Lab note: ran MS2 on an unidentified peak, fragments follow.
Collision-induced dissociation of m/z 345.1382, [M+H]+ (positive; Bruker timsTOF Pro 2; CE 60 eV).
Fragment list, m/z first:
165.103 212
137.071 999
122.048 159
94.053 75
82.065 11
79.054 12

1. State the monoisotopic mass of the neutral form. 344.1307
2. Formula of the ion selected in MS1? C17H21N4O2S+
3. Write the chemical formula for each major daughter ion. 165.103 C9H13N2O+, 137.071 C7H9N2O+, 122.048 C6H6N2O+, 94.053 C5H6N2+
4. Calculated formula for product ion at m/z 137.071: C7H9N2O+
5. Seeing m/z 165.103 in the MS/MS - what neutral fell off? C8H8N2OS
6. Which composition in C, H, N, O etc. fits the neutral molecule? C17H20N4O2S
7. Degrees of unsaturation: 10
8. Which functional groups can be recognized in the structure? amide; methoxy; benzene ring; pyrazole; thiazole
9. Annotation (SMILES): CCn1nc(C(C)C)cc1C(=O)Nc1nc2c(OC)cccc2s1
10. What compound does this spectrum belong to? 1-ethyl-N-(4-methoxy-1,3-benzothiazol-2-yl)-3-(propan-2-yl)-1H-pyrazole-5-carboxamide
